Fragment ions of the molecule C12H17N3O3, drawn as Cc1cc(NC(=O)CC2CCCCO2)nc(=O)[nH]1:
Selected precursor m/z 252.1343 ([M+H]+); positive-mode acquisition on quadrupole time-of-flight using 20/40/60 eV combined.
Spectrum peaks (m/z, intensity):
LOW:
67.029 / 67.054 / 83.060 / 152.046
MID:
85.065 / 108.056 / 109.040 / 252.135
HIGH:
126.067
